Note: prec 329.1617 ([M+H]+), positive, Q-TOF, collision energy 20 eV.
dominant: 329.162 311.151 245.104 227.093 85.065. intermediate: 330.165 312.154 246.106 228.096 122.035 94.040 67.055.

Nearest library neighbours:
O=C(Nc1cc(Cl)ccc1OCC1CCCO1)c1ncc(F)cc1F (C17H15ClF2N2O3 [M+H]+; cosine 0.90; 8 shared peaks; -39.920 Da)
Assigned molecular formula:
C17H20N4O3
Any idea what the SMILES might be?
Cc1ccc(NC(=O)c2nccnc2N)c(OCC2CCCO2)c1
